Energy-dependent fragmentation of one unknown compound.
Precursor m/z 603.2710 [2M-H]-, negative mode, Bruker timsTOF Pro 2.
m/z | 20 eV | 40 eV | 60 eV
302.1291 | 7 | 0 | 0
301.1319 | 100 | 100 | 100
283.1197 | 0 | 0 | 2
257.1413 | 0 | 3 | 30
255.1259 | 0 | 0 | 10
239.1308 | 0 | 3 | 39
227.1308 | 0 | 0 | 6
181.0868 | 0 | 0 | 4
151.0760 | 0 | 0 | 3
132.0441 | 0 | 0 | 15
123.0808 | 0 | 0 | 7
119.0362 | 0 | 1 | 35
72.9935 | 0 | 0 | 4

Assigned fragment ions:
301.1319 C15H17N4O3-, 257.1413 C14H17N4O-, 255.1259 C14H15N4O-, 239.1308 C14H15N4-, 132.0441 C8H6NO-, 119.0362 C5H3N4-
What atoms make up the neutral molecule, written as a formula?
C15H18N4O3
Structure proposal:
N#Cc1cncnc1N1CCC(C2CCC(C(=O)O)O2)CC1
